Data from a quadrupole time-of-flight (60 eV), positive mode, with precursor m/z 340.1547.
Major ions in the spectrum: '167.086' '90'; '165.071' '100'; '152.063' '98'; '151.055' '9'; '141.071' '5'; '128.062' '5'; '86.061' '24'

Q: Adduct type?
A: [M+H]+
Q: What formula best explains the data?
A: C20H21NO4
Q: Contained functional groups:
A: carboxylic acid, amide, benzene ring, morpholine
Q: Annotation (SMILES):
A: O=C(O)C1COCCN1C(=O)CC(c1ccccc1)c1ccccc1
